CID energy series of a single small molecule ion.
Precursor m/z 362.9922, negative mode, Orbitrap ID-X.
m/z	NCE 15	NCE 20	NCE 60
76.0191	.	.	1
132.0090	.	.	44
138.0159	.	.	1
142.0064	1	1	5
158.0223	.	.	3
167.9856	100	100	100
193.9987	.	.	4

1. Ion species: [M-H]-
2. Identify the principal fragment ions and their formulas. 167.9856 C7H3ClNO2-, 132.0090 C7H2NO2-
3. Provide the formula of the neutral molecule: C14H9Cl2F3N2O2
4. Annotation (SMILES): O=C(Nc1cc(Cl)ccc1O)Nc1cc(C(F)(F)F)ccc1Cl
